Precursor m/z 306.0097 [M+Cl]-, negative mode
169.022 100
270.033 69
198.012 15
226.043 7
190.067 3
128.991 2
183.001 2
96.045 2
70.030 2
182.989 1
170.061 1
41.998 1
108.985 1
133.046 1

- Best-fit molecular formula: C12H11ClFNO3
- For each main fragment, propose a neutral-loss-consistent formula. 270.033 C12H10ClFNO3-; 226.043 C11H10ClFNO-; 198.012 C9H6ClFNO-; 190.067 C11H9FNO-; 169.022 C9H7ClF-
- What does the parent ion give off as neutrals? ClH (hydrogen chloride) to 270.033
- Identify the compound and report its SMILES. c1c(C2C(C(=O)O)CC(=O)N2C)ccc(Cl)c1F
- Which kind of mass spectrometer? Orbitrap ID-X, MSn scans merged into one pseudo-MS2
- CE: merged NCE 15/20/40/60
